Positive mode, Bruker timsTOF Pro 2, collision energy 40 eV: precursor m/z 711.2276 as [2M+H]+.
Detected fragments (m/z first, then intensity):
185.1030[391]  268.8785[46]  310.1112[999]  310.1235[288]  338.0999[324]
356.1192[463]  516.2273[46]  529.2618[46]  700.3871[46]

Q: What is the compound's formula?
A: C16H21NO6S
Q: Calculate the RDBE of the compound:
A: 7
Q: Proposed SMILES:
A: CS(=O)(=O)c1ccc(OCCCC(=O)N2CCCC2C(=O)O)cc1
Q: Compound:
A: 1-[4-(4-methanesulfonylphenoxy)butanoyl]pyrrolidine-2-carboxylic acid
